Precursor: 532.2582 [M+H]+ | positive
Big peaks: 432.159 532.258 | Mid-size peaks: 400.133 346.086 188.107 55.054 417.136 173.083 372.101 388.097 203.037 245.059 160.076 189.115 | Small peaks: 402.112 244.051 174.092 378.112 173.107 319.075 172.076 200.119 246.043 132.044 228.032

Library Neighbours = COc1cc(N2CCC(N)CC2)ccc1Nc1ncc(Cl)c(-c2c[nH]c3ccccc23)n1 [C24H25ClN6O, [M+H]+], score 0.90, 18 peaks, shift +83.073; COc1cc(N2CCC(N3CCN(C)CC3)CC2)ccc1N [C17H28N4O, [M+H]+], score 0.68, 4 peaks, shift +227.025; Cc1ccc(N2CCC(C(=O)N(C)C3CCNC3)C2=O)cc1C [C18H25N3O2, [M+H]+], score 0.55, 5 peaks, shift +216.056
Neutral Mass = 531.2513
Candidate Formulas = C29H33F4N3O2 (+0.1 ppm), C25H39ClFN3O6 (-0.4 ppm), C29H34ClN7O (-0.8 ppm), C19H43ClN7O4PS (-2.7 ppm), C22H44F2N3O3PS2 (-3.9 ppm); 129 CHNOPSFCl formulas within 5 ppm
Formula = C29H34ClN7O
Precursor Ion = C29H35ClN7O+
Fragments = 432.159 C24H23ClN5O+, 400.133 C23H19ClN5+, 346.086 C19H13ClN5+
Class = Organoheterocyclic compounds > Piperidines > Phenylpiperidines
Smiles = COc1cc(N2CCC(N3CCN(C)CC3)CC2)ccc1Nc1ncc(Cl)c(-c2c[nH]c3ccccc23)n1
Name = HG-14-10-04
Instrument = Orbitrap ID-X, MSn scans merged into one pseudo-MS2
Collision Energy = NCE 20/30/40/60 merged
